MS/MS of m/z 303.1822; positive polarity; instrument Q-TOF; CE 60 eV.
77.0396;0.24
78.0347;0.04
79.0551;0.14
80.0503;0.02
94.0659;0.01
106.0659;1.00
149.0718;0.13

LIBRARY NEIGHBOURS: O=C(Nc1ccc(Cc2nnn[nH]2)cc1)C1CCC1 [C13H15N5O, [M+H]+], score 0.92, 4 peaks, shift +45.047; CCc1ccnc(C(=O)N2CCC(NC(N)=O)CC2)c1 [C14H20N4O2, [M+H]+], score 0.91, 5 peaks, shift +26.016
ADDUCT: [M+H]+
CANDIDATE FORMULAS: C16H22N4O2 (+2.1 ppm), C16H30OS2 (+3.7 ppm), C11H23ClN8 (+5.0 ppm), C11H20F2N8 (-9.8 ppm); 16 CHNOPSFCl formulas within 10 ppm
FORMULA: C16H22N4O2
PRECURSOR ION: C16H23N4O2+
FRAGMENTS: 106.0659 C7H8N+; 79.0551 C6H7+; 77.0396 C6H5+
NAME: 3-[(1-cyclopropyl-5-oxopyrrolidin-3-yl)methyl]-1-[(4-methylpyridin-3-yl)methyl]urea
SMILES: Cc1ccncc1CNC(=O)NCC1CC(=O)N(C2CC2)C1
